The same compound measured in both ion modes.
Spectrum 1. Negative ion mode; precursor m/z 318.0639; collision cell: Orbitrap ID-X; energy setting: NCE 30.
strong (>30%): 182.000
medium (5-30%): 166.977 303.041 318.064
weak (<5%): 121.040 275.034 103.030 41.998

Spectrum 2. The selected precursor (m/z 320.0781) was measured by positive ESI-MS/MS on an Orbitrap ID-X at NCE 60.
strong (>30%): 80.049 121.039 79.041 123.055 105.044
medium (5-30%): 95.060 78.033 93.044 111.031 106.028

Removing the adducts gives 319.0712 from 318.0639 as [M-H]-, 319.0708 from 320.0781 as [M+H]+.
{"formula": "C15H14ClN3O3", "fragments": "from the [M-H]- precursor, 303.041 C14H10ClN3O3-, 182.000 C8H5ClNO2-, 121.040 C6H5N2O-", "smiles": "C(=O)(NN=Cc1cc(OC)c(OC)cc1Cl)c1ccncc1"}
